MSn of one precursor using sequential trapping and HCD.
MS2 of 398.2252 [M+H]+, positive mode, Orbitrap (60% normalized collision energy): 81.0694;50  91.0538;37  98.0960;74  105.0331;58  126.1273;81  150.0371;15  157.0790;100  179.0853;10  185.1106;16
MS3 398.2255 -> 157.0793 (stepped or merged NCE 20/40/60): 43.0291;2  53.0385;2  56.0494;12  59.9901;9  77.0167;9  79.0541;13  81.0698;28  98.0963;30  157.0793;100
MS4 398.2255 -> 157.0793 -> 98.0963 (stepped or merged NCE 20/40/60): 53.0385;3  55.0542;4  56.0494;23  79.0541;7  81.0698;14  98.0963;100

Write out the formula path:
C23H32N3OS+ -(C16H19NO)-> C7H13N2S+ -(CHNS)-> C6H12N+
Q: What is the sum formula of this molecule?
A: C23H31N3OS
Q: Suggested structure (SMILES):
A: C1CCCC(NC(=S)NC(c2ccccc2)C(O)c2ccccc2)C1N(C)C
